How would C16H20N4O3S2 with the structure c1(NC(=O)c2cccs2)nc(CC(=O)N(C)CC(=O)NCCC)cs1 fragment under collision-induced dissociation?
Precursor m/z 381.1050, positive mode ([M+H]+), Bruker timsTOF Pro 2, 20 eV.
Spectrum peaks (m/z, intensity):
Product m/z | Height
110.9902 | 27
131.1184 | 166
223.0001 | 32
250.9949 | 339
252.9921 | 38
269.0049 | 23
294.0369 | 678
296.0335 | 71
322.0319 | 1000
324.0283 | 114
381.1050 | 183
Ion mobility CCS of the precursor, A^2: 185.5
